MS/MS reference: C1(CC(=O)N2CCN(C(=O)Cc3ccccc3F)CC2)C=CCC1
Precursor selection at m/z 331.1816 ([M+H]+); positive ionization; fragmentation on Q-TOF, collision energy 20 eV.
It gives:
major (over 30%): 223.124 [C12H16FN2O+] 331.182 [C19H24FN2O2+]
moderate (5 to 30%): 87.092 [C4H11N2+] 195.150 [C11H19N2O+]
minor (up to 5%): 109.065 [C7H9O+] 113.071 [C5H9N2O+]
